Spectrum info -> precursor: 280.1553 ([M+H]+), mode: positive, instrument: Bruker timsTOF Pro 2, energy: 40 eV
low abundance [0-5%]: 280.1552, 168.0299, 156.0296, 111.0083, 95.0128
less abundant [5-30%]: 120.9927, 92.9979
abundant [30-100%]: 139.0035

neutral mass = 279.1471
precursor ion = C15H22NO4+
fragments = 139.0035 C6H3O4+; 120.9927 C6HO3+; 92.9979 C5HO2+
formula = C15H21NO4
rdbe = 6
groups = carboxylic acid, amide, pyrrolidine, furan
smiles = OC(=O)c1coc(C(=O)N2CCC(C(CC)CC)C2)c1
